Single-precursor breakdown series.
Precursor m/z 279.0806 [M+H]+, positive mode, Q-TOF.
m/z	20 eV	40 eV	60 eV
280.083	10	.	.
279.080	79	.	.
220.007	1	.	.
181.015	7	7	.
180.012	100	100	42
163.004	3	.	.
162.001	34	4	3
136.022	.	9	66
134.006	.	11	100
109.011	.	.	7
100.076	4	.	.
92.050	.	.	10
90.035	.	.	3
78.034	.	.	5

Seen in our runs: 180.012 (C8H6NO2S+) tops the low-energy scan, 134.006 (C7H4NS+) tops the high-energy scan.
FORMULA	C13H14N2O3S
SMILES	CC(C)NC(=O)COC(=O)c1cnc2ccsc2c1
